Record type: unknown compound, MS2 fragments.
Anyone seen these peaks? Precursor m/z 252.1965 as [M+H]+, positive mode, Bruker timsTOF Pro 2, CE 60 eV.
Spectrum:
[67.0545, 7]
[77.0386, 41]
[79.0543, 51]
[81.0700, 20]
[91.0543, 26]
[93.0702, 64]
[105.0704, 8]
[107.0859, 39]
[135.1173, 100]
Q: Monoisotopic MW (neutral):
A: 251.1885
Q: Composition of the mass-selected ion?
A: C15H26NO2+
Q: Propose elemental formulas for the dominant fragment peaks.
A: 135.1173 C10H15+, 107.0859 C8H11+, 93.0702 C7H9+, 81.0700 C6H9+, 79.0543 C6H7+
Q: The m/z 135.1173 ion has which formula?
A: C10H15+
Q: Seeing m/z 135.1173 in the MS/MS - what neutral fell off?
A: C5H11NO2
Q: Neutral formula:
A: C15H25NO2
Q: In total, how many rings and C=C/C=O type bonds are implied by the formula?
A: 4
Q: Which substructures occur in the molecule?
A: amide, alcohol
Q: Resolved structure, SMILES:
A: C12CC3CC(C1)CC(CC(=O)NCCCO)(C3)C2
